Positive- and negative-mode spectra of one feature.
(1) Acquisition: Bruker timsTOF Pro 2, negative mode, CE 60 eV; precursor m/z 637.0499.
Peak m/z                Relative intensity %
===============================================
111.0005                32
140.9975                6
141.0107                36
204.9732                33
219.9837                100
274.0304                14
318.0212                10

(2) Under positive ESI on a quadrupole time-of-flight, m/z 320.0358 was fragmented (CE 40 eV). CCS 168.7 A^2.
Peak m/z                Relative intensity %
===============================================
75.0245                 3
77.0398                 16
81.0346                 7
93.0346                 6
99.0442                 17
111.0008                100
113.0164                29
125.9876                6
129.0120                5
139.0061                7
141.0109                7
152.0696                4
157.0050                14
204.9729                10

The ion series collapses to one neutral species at 319.0286 from 637.0499 as [2M-H]-; 319.0285 from 320.0358 as [M+H]+.
{"formula": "C12H14ClNO5S", "fragments": "from the [M+H]+ precursor, 204.9729 C7H6ClO3S+, 113.0164 C6H6Cl+, 111.0008 C6H4Cl+, 99.0442 C5H7O2+, 77.0398 C6H5+", "smiles": "COc1ccc(Cl)cc1S(=O)(=O)NC1CC(C(=O)O)C1"}
